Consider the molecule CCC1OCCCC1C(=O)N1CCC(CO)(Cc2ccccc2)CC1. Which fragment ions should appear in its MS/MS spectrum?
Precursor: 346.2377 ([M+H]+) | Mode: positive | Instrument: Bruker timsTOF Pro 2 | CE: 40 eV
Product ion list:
91.0547 53% C7H7+ | 95.0859 43% C7H11+ | 113.0967 12% C7H13O+ | 117.0703 10% C9H9+ | 128.0634 4% C10H8+ | 129.0704 25% C10H9+ | 143.0863 24% C11H11+ | 145.1017 6% C11H13+ | 169.1017 5% C13H13+ | 171.1174 11% C13H15+ | 186.1285 5% C13H16N+ | 188.1440 34% C13H18N+ | 206.1543 100% C13H20NO+ | 214.1231 4% C14H16NO+ | 232.1338 8% C14H18NO2+ | 246.1862 8% C16H24NO+ | 328.2277 25% C21H30NO2+ | 346.2386 23% C21H32NO3+
Collision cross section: 181.7
